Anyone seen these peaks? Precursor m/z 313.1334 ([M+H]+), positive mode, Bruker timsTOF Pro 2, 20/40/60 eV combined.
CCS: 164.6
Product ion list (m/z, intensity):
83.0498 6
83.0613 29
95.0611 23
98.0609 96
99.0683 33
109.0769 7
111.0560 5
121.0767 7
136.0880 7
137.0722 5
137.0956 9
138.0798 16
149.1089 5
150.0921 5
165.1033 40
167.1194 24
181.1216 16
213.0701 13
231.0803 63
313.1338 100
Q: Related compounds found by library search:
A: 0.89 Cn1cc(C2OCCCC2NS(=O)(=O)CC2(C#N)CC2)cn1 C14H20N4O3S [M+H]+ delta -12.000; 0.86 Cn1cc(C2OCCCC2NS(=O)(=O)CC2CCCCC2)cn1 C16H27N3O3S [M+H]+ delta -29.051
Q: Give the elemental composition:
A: C13H20N4O3S
Q: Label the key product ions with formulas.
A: 231.0803 C9H15N2O3S+; 213.0701 C9H13N2O2S+; 167.1194 C9H15N2O+; 165.1033 C9H13N2O+; 138.0798 C7H10N2O+; 98.0609 C5H8NO+; 95.0611 C5H7N2+; 83.0613 C4H7N2+
Q: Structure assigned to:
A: 3-cyano-N-[(2R,3S)-2-(1-methyl-1H-pyrazol-4-yl)oxan-3-yl]propane-1-sulfonamide
Q: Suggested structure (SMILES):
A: Cn1cc(C2OCCCC2NS(=O)(=O)CCCC#N)cn1
